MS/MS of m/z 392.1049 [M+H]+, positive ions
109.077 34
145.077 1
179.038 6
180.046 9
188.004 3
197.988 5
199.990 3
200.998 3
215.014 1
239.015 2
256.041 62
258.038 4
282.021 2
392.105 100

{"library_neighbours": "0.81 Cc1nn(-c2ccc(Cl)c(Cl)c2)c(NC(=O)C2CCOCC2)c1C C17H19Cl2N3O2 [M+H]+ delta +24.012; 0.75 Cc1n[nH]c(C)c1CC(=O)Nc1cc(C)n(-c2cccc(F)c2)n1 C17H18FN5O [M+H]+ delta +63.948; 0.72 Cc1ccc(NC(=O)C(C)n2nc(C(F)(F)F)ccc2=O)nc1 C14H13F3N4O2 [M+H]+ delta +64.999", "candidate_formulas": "C14H28ClFNO2PS2 (+1.2 ppm), C9H17F4N9S2 (-2.1 ppm), C18H19Cl2N5O (+2.4 ppm), C21H17ClF3NO (+6.5 ppm); 157 CHNOPSFCl formulas within 10 ppm", "formula": "C18H19Cl2N5O", "fragments": "256.041 C11H12Cl2N3+; 109.077 C6H9N2+", "smiles": "Cc1nn(-c2ccc(Cl)c(Cl)c2)c(NC(=O)C(C)c2cnn(C)c2)c1C", "instrument": "Bruker timsTOF Pro 2", "collision_energy": "stepped 20/40/60 eV", "ccs": "188.5"}
